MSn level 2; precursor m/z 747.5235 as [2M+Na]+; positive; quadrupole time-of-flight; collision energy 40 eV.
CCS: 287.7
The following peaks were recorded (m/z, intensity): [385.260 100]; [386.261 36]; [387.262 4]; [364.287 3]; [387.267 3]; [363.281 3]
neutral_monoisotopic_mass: 362.2682
Composition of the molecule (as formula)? C20H34N4O2
